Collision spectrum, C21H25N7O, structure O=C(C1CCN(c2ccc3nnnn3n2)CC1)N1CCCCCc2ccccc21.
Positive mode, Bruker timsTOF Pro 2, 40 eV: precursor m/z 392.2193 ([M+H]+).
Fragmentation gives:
strong (>30%): 120.082 147.093 392.220
medium (5-30%): 82.066 106.066 119.062 130.066 132.046 132.069 146.061 162.128 175.088 175.098 256.171 309.197 336.208
weak (<5%): 145.079 216.140 230.154 242.156
Ion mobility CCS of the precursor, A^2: 199.2
